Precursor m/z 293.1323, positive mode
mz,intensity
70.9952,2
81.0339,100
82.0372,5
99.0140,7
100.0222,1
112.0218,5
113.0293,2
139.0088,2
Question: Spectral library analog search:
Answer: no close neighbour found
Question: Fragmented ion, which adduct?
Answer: [M+H]+
Question: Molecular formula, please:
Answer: C15H20N2O2S
Question: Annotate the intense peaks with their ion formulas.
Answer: 112.0218 C5H6NS+, 99.0140 C4H5NS+, 81.0339 C5H5O+
Question: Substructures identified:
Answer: amide; furan; thiazole
Question: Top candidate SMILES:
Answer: CC(C)CCc1csc(CC(=O)NCc2ccco2)n1
Question: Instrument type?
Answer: Bruker timsTOF Pro 2
Question: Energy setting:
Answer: 60 eV
Question: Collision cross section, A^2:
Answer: 176.2
